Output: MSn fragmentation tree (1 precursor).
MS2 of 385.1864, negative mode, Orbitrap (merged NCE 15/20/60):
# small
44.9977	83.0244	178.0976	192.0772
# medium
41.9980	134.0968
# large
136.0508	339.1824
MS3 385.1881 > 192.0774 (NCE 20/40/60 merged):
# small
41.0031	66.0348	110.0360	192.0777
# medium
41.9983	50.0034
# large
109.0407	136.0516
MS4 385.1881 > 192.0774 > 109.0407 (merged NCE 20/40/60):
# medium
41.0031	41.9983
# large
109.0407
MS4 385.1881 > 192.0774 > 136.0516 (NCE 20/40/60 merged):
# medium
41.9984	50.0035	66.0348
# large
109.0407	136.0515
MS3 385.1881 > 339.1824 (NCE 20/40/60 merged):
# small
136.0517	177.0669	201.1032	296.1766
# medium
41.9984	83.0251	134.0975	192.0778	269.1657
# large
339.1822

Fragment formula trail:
C20H25N4O4- -(C11H15NO2)-> C9H10N3O2- -(C4H5NO)-> C5H5N2O-
C20H25N4O4- -(C11H15NO2)-> C9H10N3O2- -(C3H4O)-> C6H6N3O-
C20H25N4O4- -(CH2O2)-> C19H23N4O2-
Selected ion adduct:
[M+HCOO]-
What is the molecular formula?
C19H24N4O2
Elucidated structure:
CC(C)c1cccc(NC(=O)C2CCCN(c3cn[nH]c(=O)c3)C2)c1
What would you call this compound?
1-(6-OXO-1,6-DIHYDROPYRIDAZIN-4-YL)-N-[3-(PROPAN-2-YL)PHENYL]PIPERIDINE-3-CARBOXAMIDE
